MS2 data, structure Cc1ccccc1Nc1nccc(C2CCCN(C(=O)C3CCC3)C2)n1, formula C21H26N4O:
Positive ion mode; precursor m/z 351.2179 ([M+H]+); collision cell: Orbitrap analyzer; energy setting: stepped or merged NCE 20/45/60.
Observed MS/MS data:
LESS ABUNDANT: m/z 269.1755 [C16H21N4+],240.1490 [C15H18N3+],95.0725 [C6H9N+],121.0880 [C8H11N+],120.0803 [C8H10N+]
ABUNDANT: m/z 252.1490 [C16H18N3+],351.2176 [C21H27N4O+],226.1335 [C14H16N3+],55.0539 [C4H7+]
